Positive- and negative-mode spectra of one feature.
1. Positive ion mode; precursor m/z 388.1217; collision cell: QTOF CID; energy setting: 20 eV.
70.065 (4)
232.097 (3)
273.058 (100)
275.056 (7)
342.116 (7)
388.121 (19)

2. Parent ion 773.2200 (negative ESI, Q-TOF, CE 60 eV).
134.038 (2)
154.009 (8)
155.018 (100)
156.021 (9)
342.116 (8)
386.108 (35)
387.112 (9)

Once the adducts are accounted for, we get 387.1144 from 388.1217 as [M+H]+, 387.1136 from 773.2200 as [2M-H]-.
Q: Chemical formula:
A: C20H21NO5S
Q: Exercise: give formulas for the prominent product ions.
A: from the [M+H]+ precursor, 342.116 C19H20NO3S+, 273.058 C15H13O3S+, 232.097 C13H14NO3+, 70.065 C4H8N+
Q: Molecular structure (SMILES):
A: Cc1ccc(S(=O)(=O)Cc2ccc(C(=O)N3CCCC3C(=O)O)cc2)cc1
